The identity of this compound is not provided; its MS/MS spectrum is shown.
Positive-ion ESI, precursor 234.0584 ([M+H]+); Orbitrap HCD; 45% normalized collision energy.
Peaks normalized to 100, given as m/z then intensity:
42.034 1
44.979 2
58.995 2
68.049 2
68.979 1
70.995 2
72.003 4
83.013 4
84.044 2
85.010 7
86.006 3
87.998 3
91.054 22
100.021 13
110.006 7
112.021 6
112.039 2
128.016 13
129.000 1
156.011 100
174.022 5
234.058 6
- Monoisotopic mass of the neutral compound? 233.0510
- Major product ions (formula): 156.011 C6H6NO2S+; 128.016 C5H6NOS+; 112.021 C5H6NS+; 110.006 C5H4NS+; 100.021 C4H6NS+; 91.054 C7H7+; 86.006 C3H4NS+
- What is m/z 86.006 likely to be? C3H4NS+
- Neutral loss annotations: C6H6 (benzene) to 156.011
- Predicted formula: C12H11NO2S
- Ring/double-bond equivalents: 8
- Please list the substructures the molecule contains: carboxylic acid, benzene ring, thiazole
- Compound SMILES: Cc1nc(Cc2ccccc2)sc1C(=O)O
